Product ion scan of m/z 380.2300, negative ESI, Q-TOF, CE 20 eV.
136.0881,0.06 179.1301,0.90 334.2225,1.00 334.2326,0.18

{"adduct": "[M+HCOO]-", "formula": "C17H29N5O2", "fragments": "334.2225 C17H28N5O2-, 179.1301 C9H15N4-, 136.0881 C7H10N3-", "neutral_losses": "CH2O2 (formic acid from the adduct) to 334.2225", "smiles": "CC(C)c1nnc2n1CCN(C(=O)NCC1CC(C)(C)CO1)C2C"}
